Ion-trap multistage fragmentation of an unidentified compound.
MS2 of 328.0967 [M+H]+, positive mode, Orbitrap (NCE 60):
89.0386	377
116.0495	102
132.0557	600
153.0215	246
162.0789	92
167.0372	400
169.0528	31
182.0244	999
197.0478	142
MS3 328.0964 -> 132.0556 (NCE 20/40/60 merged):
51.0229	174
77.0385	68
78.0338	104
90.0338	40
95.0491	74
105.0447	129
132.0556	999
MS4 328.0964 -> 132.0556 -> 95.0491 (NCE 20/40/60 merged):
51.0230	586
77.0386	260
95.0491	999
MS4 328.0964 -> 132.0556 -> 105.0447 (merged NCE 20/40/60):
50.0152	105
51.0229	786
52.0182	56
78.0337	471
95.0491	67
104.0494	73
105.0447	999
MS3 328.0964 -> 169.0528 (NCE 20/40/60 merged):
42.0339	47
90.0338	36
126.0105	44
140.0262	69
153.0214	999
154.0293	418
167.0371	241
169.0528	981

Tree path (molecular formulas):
C16H15ClN5O+ -(C9H9ClN2O)-> C7H6N3+ -(CHN)-> C6H5N2+
C16H15ClN5O+ -(C8H5N3O)-> C8H10ClN2+
{"formula": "C16H14ClN5O", "smiles": "CN(C)c1c(Cl)cccc1NC(=O)c1nnc2ccccc2n1"}
